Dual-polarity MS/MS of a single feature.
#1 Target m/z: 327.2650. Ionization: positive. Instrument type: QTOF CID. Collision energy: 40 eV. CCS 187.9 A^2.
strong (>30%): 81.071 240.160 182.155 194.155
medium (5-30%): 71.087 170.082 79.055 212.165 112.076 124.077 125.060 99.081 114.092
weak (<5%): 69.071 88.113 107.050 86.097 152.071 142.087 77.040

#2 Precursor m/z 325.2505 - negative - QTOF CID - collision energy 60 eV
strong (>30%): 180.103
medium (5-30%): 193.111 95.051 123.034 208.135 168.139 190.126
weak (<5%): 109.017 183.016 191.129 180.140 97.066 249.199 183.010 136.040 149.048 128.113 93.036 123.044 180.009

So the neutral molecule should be 326.2577 from 327.2650 as [M+H]+, 326.2578 from 325.2505 as [M-H]-.
{"formula": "C18H34N2O3", "fragments": "from the [M+H]+ precursor, 240.160 C13H22NO3+, 194.155 C12H20NO+, 182.155 C11H20NO+, 81.071 C6H9+, 71.087 C5H11+", "smiles": "CC(C)(C)CNC(=O)CC1(C(=O)NCC(C)(C)C)CCOCC1"}
